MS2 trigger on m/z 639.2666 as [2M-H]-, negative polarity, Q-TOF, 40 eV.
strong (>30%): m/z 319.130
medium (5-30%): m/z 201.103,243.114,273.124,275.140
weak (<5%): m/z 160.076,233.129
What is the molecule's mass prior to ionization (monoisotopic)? 320.1372. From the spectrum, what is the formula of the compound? C16H20N2O5. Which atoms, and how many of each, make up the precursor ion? C32H39N4O10-. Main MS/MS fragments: 319.130 C16H19N2O5-; 275.140 C15H19N2O3-; 273.124 C15H17N2O3-; 243.114 C14H15N2O2-; 201.103 C12H13N2O-; 160.076 C10H10NO-. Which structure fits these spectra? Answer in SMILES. COCCN(CC(=O)O)C(=O)c1ccc2c(c1)CCN2C(C)=O.
